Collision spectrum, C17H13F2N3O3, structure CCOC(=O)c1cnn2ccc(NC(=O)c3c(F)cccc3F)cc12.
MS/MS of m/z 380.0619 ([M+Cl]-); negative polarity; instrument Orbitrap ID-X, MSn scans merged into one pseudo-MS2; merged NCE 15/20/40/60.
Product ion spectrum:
41.998 4 CNO-
73.008 2 C6H-
86.004 2
93.014 26 C6H2F-
113.020 100 C6H3F2-
158.035 2 C8H4N3O-
184.014 3 C9H2N3O2-
230.057 71 C11H8N3O3-
344.085 77 C17H12F2N3O3-
